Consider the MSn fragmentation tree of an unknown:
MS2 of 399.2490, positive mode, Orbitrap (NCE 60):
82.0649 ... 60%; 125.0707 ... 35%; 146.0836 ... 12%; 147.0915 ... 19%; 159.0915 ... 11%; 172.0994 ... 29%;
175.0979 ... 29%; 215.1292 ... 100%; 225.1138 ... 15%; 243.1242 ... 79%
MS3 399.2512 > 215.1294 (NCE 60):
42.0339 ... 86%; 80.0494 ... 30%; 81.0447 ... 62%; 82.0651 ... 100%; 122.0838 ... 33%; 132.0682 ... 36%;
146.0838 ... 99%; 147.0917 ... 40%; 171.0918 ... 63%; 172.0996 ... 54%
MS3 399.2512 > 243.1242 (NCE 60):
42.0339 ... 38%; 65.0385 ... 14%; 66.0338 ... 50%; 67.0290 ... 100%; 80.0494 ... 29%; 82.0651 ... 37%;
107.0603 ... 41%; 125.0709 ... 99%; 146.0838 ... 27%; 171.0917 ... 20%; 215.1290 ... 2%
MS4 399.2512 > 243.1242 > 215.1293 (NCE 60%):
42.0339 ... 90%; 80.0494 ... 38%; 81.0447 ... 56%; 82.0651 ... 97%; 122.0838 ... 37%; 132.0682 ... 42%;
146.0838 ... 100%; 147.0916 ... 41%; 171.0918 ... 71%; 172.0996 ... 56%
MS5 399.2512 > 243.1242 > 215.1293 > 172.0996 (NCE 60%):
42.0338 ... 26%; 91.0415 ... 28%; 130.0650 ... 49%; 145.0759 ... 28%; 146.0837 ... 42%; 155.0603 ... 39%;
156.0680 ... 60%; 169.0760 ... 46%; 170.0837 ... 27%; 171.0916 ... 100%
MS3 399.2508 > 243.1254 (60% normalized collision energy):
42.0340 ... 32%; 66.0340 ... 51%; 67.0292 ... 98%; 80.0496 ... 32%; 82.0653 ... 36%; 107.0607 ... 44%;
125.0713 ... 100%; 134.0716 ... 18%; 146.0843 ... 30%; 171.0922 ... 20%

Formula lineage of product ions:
C21H31N6O2+ -(C9H16N2O2)-> C12H15N4+
C21H31N6O2+ -(C8H16N2O)-> C13H15N4O+ -(CO)-> C12H15N4+ -(CH3N2)-> C11H12N2+
Adduct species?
[M+H]+
Assigned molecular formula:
C21H30N6O2
Annotation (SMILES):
CC(=O)N1CCC(CN(C)C(=O)c2cn(-c3nc(C)cc(C)n3)nc2C(C)C)C1
